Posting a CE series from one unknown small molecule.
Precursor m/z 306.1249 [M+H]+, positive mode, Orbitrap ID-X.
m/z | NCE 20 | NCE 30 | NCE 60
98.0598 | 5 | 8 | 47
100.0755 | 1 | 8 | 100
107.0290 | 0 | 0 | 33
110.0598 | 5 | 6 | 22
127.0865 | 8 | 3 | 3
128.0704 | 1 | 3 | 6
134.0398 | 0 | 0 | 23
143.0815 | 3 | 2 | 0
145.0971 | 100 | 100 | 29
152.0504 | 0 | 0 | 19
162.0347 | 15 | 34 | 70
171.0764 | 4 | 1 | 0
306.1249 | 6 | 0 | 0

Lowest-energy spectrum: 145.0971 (C6H13N2O2+) on top. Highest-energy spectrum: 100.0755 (C5H10NO+) on top.
{"fragments": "162.0347 C9H5FNO+, 145.0971 C6H13N2O2+, 134.0398 C8H5FN+, 110.0598 C6H8NO+, 100.0755 C5H10NO+, 98.0598 C5H8NO+", "formula": "C15H16FN3O3", "smiles": "NC(=O)C1(O)CCN(C(=O)c2cc3c(F)cccc3[nH]2)CC1"}
